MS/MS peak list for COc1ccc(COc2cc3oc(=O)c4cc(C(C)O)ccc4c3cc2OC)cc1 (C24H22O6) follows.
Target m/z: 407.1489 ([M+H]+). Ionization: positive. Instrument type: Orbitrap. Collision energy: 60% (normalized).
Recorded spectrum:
30-100%: 121.0646
5-30%: 78.0462
0-5%: 91.0540 95.0489
